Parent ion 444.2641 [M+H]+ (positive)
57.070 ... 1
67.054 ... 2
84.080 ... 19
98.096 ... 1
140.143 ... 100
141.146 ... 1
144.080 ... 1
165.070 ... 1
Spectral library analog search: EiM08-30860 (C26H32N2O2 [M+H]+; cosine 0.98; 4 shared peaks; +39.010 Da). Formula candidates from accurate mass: C20H37N5O4S (+0.4 ppm), C28H33N3O2 (-1.0 ppm), C22H39Cl2N5 (-3.2 ppm), C21H38N3O5P (+4.3 ppm); 41 CHNOPSFCl formulas within 5 ppm. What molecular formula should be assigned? C28H33N3O2. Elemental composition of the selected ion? C28H34N3O2+. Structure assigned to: EiM08-30567. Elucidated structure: CCCCN1C(=O)c2ccccc2C(C(=O)NCCc2c[nH]c3ccccc23)C12CCCC2. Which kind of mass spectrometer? Orbitrap ID-X. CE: 60% (normalized).
